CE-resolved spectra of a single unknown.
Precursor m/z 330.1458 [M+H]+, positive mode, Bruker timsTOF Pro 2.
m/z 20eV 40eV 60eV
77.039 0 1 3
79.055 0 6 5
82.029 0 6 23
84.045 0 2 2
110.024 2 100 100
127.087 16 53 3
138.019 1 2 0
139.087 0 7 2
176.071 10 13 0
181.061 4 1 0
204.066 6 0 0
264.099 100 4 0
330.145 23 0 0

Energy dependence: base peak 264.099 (C12H14N3O4+) at low CE -> 110.024 (C5H4NO2+) at high CE.
{"fragments": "264.099 C12H14N3O4+; 176.071 C10H10NO2+; 127.087 C6H11N2O+; 110.024 C5H4NO2+; 82.029 C4H4NO+", "formula": "C17H19N3O4", "smiles": "Cc1cc(CN(C)C(=O)CN2C(=O)C3C4C=CC(C4)C3C2=O)no1"}
